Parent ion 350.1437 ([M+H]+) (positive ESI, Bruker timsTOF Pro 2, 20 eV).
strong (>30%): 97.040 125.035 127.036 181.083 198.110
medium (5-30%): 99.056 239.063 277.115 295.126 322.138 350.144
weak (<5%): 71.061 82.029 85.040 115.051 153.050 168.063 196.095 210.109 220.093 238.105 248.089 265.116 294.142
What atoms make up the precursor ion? C16H18F2N5O2+
Write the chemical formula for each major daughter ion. 198.110 C11H14F2N+, 181.083 C11H11F2+, 127.036 C7H5F2+
Molecular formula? C16H17F2N5O2
Structural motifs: amide, benzene ring, aryl fluoride
Putative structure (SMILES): NC(=O)Cn1cc(C(=O)NCC2(c3c(F)cccc3F)CCC2)nn1
